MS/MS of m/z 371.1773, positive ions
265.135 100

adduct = [M+H]+
formula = C21H23FN2O3
precursor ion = C21H24FN2O3+
smiles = NC(=O)C1CCCN(Cc2cc(F)cc3c2OC(c2ccccc2)OC3)C1
instrument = Bruker timsTOF Pro 2
collision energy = 20 eV
ccs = 182.3
